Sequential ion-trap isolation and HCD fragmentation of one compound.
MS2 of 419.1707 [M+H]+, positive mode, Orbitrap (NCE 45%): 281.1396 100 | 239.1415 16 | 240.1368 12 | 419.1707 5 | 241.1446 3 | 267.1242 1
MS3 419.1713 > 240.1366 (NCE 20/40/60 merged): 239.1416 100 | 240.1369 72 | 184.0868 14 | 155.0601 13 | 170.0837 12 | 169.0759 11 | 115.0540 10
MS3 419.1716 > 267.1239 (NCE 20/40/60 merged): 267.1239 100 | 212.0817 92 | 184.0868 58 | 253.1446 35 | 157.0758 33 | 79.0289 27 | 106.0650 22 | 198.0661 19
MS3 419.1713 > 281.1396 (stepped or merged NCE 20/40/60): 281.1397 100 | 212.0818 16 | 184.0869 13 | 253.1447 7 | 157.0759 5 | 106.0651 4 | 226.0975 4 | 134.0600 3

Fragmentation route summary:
C23H23N4O4+ -(C9H7O4)-> C14H16N4+
C23H23N4O4+ -(C8H8O3)-> C15H15N4O+
C23H23N4O4+ -(C7H6O3)-> C16H17N4O+
{"formula": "C23H22N4O4", "smiles": "C1CCN(c2ccc(-c3ccc(NC(=O)COc4ccc5c(c4)OCO5)cc3)nn2)C1"}
